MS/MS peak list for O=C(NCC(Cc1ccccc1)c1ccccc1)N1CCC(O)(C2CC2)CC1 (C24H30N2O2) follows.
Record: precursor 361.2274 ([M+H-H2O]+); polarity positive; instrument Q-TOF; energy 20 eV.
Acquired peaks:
361.229 999 C24H29N2O+
124.112 596 C8H14N+
267.151 106 C17H19N2O+
150.092 89 C9H12NO+
107.085 83 C8H11+
95.086 73 C7H11+
93.071 63 C7H9+
Collision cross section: 197.9
